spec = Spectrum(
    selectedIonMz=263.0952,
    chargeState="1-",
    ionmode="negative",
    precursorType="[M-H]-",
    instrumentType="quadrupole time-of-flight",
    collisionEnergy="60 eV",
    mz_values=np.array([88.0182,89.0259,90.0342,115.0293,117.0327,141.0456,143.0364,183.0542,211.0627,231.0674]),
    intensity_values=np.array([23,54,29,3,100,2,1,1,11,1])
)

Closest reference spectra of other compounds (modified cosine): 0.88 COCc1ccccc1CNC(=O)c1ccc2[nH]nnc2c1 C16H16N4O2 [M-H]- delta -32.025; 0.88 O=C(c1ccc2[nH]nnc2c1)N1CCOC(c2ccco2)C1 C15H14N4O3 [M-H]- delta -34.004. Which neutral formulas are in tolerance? C12H13FN4O2 (+0.8 ppm), C13H17N2O2P (-1.1 ppm), C11H20O5S (-2.5 ppm), C15H12N4O (+5.2 ppm); 20 CHNOPSFCl formulas within 10 ppm. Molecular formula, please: C12H13FN4O2. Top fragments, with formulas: 211.0627 C11H7N4O-. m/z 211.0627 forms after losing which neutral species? CH5FO. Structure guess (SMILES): O=C(c1ccc2[nH]nnc2c1)N1CC(F)CC1CO.
